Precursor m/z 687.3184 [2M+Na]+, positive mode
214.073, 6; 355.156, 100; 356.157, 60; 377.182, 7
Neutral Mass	332.1649
Formula	C17H21FN4O2
Instrument	Bruker timsTOF Pro 2
Collision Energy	60 eV
Ccs	260.3
